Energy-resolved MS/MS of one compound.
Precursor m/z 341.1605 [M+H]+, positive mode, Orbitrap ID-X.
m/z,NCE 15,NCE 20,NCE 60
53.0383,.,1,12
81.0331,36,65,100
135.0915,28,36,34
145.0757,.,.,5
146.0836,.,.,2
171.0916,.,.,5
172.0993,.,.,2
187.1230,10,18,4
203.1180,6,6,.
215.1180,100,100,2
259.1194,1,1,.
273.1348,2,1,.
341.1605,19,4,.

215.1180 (C13H15N2O+) is most intense at low collision energy but is overtaken by 81.0331 (C5H5O+) at high collision energy.
{"fragments": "215.1180 C13H15N2O+, 135.0915 C8H11N2+, 81.0331 C5H5O+, 53.0383 C4H5+", "formula": "C18H20N4O3", "smiles": "Cc1cc(C(=O)N(Cc2cc(C3CC3)n(C)n2)Cc2ccco2)no1"}
